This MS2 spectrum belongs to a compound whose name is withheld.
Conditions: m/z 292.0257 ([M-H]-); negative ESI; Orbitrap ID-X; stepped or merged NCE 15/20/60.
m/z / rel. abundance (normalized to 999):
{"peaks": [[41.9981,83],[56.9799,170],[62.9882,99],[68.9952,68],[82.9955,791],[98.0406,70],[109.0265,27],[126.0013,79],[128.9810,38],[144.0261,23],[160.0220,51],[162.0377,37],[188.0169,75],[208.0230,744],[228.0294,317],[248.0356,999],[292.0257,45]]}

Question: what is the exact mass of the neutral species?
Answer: 293.0333
Question: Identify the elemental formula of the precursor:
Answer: C11H9F3NO3S-
Question: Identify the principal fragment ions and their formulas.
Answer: 248.0356 C10H9F3NOS-; 228.0294 C10H8F2NOS-; 208.0230 C7H5F3NO3-; 188.0169 C7H4F2NO3-; 41.9981 CNO-
Question: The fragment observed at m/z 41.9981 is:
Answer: CNO-
Question: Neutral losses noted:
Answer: CO2 (carbon dioxide) to 248.0356
Question: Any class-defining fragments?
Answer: 41.9981 = cyanate
Question: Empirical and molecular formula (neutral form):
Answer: C11H10F3NO3S
Question: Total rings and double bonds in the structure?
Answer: 6
Question: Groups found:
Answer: carboxylic acid; amide; pyrrolidine; thiophene; trifluoromethyl
Question: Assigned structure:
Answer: O=C(c1cccs1)N1CCC(C(=O)O)(C(F)(F)F)C1
